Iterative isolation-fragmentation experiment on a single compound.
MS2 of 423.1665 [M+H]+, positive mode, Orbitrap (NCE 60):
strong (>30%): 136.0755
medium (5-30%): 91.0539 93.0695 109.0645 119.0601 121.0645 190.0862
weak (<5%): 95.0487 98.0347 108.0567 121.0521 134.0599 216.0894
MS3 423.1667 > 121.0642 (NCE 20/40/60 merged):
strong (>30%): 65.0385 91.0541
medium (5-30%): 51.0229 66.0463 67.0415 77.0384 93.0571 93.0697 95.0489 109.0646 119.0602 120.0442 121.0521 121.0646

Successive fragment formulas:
C22H23N4O5+ -(C14H14N4O4)-> C8H9O+
{"formula": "C22H22N4O5", "smiles": "COc1ccc(N2CC(c3nnc(NC(=O)COc4ccc(C)cc4)o3)CC2=O)cc1"}
